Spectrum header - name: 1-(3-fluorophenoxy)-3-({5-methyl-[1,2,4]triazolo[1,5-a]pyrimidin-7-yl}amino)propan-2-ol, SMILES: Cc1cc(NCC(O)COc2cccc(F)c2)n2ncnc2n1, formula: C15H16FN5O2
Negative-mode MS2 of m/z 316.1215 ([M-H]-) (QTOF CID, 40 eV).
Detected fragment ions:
+++ (30-100%):
111.0248, 174.0777
++ (5-30%):
91.0182, 147.0655
